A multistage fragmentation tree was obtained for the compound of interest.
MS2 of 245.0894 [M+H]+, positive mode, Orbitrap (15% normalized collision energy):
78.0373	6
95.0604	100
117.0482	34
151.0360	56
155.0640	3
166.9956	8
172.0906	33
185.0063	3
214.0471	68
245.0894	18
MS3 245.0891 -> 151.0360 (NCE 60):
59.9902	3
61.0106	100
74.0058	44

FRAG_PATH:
C9H17N4S2+ -(C5H6N2)-> C4H11N2S2+
Question: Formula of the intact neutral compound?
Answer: C9H16N4S2
Question: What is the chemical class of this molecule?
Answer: Organoheterocyclic compounds > Azoles > Imidazoles
Question: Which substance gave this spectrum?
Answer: Metiamide
Question: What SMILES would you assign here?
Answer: n1c[nH]c(C)c1CSCCNC(S)=NC
